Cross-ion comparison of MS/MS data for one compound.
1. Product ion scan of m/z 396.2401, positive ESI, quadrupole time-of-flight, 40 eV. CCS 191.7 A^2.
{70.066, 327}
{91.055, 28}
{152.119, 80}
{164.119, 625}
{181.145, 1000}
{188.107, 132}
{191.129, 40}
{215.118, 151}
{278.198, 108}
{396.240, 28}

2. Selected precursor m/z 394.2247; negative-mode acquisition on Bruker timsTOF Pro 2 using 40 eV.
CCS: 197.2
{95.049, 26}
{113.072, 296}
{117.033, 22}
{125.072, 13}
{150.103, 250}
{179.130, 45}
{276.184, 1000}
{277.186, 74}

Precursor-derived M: 395.2328 from 396.2401 as [M+H]+; 395.2320 from 394.2247 as [M-H]-.
Give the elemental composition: C22H29N5O2. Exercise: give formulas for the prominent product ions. from the [M-H]- precursor, 276.184 C14H22N5O-; 179.130 C9H15N4-; 150.103 C8H12N3-; 113.072 C5H9N2O-. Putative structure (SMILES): O=C(NCCc1nnc2n1CCCCC2)C1CCCN1C(=O)Cc1ccccc1.
